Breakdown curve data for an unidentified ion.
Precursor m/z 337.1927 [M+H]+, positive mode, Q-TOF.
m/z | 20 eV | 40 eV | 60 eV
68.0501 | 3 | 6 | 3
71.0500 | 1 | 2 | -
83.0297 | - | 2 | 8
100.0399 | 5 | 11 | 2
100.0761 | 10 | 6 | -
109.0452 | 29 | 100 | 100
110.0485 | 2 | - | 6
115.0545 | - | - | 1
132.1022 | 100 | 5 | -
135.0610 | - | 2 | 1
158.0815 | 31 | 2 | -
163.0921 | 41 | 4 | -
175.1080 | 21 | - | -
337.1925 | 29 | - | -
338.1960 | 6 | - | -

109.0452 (C7H6F+) becomes the base peak at high energy, while 132.1022 (C6H14NO2+) holds that role at low energy.
fragments	175.1080 C7H15N2O3+, 163.0921 C11H12F+, 158.0815 C7H12NO3+, 132.1022 C6H14NO2+, 109.0452 C7H6F+, 100.0399 C4H6NO2+
formula	C18H25FN2O3
smiles	O(C)C1CN(C(=O)NC(c2ccc(F)cc2)C2CCC2)CC1OC
name	(3R,4S)-N-[cyclobutyl(4-fluorophenyl)methyl]-3,4-dimethoxypyrrolidine-1-carboxamide
